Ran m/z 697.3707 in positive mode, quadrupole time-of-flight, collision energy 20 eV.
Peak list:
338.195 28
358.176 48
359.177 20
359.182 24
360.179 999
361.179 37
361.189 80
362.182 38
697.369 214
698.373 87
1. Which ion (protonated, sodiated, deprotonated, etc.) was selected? [2M+Na]+
2. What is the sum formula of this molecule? C19H23N5O
3. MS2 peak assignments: 360.179 C19H23N5NaO+
